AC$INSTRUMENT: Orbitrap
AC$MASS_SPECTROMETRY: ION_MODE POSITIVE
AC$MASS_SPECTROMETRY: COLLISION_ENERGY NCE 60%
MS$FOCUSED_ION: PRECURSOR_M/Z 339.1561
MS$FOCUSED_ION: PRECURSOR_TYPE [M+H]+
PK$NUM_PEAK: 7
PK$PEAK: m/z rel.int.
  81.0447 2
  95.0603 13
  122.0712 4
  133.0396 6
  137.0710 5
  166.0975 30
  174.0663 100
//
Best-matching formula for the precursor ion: C17H19N6O2+
Loss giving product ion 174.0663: C8H11N3O
So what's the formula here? C17H18N6O2
What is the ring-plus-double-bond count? 12
What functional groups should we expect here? amide; benzene ring; morpholine; imidazole; pyrimidine
Structure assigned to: N-(2-methyl-1H-1,3-benzodiazol-5-yl)-6-(morpholin-4-yl)pyrimidine-4-carboxamide
Structure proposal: Cc1nc2ccc(NC(=O)c3cc(N4CCOCC4)ncn3)cc2[nH]1
